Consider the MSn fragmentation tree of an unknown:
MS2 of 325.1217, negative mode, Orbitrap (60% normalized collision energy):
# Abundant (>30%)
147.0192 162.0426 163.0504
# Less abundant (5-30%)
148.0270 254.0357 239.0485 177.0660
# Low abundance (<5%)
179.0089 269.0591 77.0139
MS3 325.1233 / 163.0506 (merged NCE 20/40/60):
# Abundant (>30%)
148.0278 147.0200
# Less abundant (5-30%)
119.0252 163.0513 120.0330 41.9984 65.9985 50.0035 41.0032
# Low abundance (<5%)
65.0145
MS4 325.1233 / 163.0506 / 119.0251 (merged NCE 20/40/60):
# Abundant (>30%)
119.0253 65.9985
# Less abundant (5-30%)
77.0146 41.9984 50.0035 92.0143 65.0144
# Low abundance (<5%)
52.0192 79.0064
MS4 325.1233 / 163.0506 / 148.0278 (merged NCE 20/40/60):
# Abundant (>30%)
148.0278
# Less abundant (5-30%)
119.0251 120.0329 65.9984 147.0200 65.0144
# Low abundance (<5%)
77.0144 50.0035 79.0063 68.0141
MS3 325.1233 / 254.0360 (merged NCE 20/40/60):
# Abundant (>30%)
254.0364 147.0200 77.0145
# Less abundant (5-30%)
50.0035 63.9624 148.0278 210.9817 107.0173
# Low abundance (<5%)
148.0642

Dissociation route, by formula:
C15H21N2O4S-, minus C7H14O2S gives C8H7N2O2-, minus C2H4O gives C6H3N2O-
C15H21N2O4S-, minus C7H14O2S gives C8H7N2O2-, minus CH3 gives C7H4N2O2-
C15H21N2O4S-, minus C5H11 gives C10H10N2O4S-
Q: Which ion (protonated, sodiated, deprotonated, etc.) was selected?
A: [M-H]-
Q: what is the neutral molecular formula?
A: C15H22N2O4S
Q: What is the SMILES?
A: CC(C)S(=O)(=O)Nc1ccc2c(c1)OCC(C)(C)C(=O)N2C
